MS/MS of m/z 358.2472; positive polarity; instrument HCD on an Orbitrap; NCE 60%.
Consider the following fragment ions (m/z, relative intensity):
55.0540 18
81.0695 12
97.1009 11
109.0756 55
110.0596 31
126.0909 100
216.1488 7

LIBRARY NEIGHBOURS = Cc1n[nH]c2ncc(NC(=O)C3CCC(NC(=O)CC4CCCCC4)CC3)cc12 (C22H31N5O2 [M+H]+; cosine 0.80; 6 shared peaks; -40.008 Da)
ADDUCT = [M+H]+
FORMULA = C21H31N3O2
FRAGMENTS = 126.0909 C7H12NO+, 110.0596 C6H8NO+, 109.0756 C6H9N2+
SMILES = O=C(CC1CCCCC1)NC1CCC(C(=O)NCc2ccccn2)CC1
